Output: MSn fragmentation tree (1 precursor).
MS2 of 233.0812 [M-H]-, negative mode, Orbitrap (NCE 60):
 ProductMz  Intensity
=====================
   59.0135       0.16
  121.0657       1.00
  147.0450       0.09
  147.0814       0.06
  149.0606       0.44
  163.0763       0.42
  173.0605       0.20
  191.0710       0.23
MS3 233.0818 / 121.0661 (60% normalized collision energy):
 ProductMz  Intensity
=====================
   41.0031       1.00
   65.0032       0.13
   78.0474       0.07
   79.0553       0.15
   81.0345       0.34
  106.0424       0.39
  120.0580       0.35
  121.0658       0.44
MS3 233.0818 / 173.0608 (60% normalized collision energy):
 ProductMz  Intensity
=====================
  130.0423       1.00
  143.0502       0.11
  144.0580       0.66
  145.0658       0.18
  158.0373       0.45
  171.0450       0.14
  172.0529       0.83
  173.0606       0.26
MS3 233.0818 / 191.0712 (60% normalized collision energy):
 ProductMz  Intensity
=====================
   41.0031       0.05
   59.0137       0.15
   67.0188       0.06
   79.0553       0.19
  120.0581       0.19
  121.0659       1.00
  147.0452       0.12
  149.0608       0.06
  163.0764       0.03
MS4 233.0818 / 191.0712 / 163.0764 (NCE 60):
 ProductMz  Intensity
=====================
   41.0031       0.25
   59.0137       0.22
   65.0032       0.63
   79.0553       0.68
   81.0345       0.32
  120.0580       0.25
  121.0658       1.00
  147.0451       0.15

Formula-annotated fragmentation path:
C13H13O4-, minus C5H4O3 gives C8H9O-
C13H13O4-, minus C2H4O2 gives C11H9O2-
C13H13O4-, minus C2H2O gives C11H11O3-, minus CO gives C10H11O2-
FORMULA	C13H14O4
NP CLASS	Polyketides > Naphthalenes > Naphthalenones
NAME	GTRI-02
SMILES	C1c2cc(O)c(C(C)=O)c(C)c2C(=O)CC1O
